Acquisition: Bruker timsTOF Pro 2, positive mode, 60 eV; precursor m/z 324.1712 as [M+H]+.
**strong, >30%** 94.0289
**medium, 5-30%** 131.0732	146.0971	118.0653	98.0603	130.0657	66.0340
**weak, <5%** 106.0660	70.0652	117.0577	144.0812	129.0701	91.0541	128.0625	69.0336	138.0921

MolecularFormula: C19H21N3O2. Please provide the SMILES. O=C1CCCN1CCC1CN(C(=O)c2cc[nH]c2)c2ccccc21.
